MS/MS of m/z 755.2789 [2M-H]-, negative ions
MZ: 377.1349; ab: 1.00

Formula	C18H22N2O7
Precursor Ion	C36H43N4O14-
Fragments	377.1349 C18H21N2O7-
Rdbe	9
Instrument	Bruker timsTOF Pro 2
Collision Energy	20 eV
Ccs	257.9
